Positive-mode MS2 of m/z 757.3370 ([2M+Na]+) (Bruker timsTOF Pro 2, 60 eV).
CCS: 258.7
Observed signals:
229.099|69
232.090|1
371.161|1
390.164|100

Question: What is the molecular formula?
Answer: C15H27F2N3O3S
Question: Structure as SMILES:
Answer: CS(=O)(=O)NCCC1CCCCN1C(=O)NC1CCC(F)(F)CC1
